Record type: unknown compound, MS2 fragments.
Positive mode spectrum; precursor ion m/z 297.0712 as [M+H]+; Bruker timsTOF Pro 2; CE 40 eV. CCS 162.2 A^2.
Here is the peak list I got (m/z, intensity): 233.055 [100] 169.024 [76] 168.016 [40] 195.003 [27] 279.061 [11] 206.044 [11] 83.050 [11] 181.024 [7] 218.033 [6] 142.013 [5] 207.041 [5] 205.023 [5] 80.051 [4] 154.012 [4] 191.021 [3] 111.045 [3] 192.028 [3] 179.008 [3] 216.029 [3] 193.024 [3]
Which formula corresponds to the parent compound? C13H13FN2O3S
SMILES: O=C(O)C1CC(O)C(Nc2nc3cccc(F)c3s2)C1
Identify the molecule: 3-[(7-fluoro-1,3-benzothiazol-2-yl)amino]-4-hydroxycyclopentane-1-carboxylic acid
